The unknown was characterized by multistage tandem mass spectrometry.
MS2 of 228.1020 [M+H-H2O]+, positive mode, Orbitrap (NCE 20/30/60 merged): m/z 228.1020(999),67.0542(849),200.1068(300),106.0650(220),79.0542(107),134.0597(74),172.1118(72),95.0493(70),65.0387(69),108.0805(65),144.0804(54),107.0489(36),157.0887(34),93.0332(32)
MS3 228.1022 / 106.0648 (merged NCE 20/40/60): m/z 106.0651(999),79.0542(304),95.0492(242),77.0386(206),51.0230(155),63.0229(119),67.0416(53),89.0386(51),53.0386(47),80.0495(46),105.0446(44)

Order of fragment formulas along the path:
C14H14NO2+, minus C7H6O2 gives C7H8N+
Formula	C14H15NO3
Smiles	Cc1ccc(NC(=O)C2CC=CC2)cc1C(=O)O
